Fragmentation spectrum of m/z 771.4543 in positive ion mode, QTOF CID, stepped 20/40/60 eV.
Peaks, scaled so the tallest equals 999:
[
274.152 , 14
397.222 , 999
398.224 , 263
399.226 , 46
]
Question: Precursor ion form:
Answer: [2M+Na]+
Question: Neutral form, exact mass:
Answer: 374.2318
Question: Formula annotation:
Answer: C20H30N4O3
Question: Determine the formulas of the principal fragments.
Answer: 397.222 C20H30N4NaO3+
Question: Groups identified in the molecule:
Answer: urea; piperidine
Question: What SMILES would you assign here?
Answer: C1CC(c2noc(CC3CCN(C(=O)NC4C5CCCC54)CC3)n2)CCO1
